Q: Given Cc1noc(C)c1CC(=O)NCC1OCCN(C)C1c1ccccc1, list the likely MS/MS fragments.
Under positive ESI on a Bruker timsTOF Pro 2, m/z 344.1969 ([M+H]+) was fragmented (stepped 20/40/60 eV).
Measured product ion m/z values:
# MAJOR (>30%)
190.1235 [C12H16NO+] 344.1974 [C19H26N3O3+]
# MODERATE (5-30%)
91.0552 [C7H7+] 110.0610 [C6H8NO+] 117.0706 [C9H9+] 138.0558 [C7H8NO2+] 144.0817 [C10H10N+] 178.1235 [C11H16NO+] 313.1558 [C18H21N2O3+]
# MINOR (<5%)
99.0689 [C5H9NO+] 115.0551 [C9H7+] 131.0733 [C9H9N+] 132.0816 [C9H10N+] 146.0966 [C10H12N+] 147.1047 [C10H13N+] 158.0974 [C11H12N+] 172.1126 [C12H14N+] 176.1075 [C11H14NO+] 271.1452 [C16H19N2O2+]
CCS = 174.0
